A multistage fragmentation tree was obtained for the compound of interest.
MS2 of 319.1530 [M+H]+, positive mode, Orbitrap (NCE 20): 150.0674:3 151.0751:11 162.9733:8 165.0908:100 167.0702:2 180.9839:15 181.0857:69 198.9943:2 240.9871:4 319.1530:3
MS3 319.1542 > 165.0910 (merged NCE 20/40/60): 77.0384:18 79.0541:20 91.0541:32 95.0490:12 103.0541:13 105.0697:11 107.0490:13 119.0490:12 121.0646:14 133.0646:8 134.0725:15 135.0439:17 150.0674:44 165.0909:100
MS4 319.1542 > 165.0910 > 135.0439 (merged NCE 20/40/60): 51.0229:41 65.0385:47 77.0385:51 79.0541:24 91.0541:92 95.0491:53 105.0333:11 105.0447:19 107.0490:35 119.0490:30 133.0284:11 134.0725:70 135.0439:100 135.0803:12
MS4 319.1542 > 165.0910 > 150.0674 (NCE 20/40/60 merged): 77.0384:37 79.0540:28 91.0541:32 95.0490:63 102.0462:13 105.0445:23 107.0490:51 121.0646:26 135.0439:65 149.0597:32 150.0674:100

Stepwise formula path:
C18H23O5+ -(C8H10O3)-> C10H13O2+ -(C2H6)-> C8H7O2+
C18H23O5+ -(C8H10O3)-> C10H13O2+ -(CH3)-> C9H10O2+
Q: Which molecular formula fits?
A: C18H22O5
Q: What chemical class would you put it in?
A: Phenylpropanoids and polyketides / Stilbenes
Q: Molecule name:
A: Chrysotoxine
Q: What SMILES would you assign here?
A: COc1ccc(CCc2cc(OC)c(O)c(OC)c2)cc1OC
